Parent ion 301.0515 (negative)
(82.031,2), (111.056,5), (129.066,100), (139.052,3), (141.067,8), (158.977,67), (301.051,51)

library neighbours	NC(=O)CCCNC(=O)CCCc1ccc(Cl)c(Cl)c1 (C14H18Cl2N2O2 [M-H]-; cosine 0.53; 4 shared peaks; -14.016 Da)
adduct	[M-H]-
candidate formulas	C13H16Cl2N2O2 (-0.4 ppm), C9H14ClF3N4S (+2.6 ppm), C9H11FN6O3S (-3.2 ppm), C11H20ClFO2S2 (+3.5 ppm), C9H8F6N4O (-4.8 ppm); 64 CHNOPSFCl formulas within 10 ppm
formula	C13H16Cl2N2O2
fragments	158.977 C7H5Cl2-; 141.067 C6H9N2O2-; 129.066 C5H9N2O2-; 111.056 C5H7N2O-
groups	amide, alcohol, secondary amine, benzene ring, pyrrolidine, aryl chloride
smiles	O=C(NCCc1cccc(Cl)c1Cl)C1CC(O)CN1
instrument	Bruker timsTOF Pro 2
collision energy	20/40/60 eV combined
ccs	168.3
